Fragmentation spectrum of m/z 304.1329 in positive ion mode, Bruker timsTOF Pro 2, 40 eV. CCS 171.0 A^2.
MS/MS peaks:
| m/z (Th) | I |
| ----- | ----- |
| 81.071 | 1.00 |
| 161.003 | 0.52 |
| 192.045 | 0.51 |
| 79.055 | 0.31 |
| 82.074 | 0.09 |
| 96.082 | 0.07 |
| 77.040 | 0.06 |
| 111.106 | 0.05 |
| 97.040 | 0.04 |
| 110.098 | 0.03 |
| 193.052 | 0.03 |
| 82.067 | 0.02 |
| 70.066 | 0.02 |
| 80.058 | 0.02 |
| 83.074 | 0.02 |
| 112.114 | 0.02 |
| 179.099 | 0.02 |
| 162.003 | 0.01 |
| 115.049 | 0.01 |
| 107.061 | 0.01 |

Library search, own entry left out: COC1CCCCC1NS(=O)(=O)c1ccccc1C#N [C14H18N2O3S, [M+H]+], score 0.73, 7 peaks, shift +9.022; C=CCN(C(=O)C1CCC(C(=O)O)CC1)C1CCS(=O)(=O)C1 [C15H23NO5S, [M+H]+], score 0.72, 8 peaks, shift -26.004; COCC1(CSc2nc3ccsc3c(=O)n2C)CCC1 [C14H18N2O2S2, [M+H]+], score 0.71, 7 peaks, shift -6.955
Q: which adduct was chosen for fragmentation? [M+H]+
Formula: C12H21N3O4S
What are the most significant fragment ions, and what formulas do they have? 192.045 C5H10N3O3S+, 161.003 C4H5N2O3S+, 111.106 C7H13N+, 97.040 C4H5N2O+, 96.082 C6H10N+, 81.071 C6H9+, 79.055 C6H7+, 77.040 C6H5+
SMILES: O=S(=O)(c1c(N)noc1C)N(C)C1CCC(OC)CC1
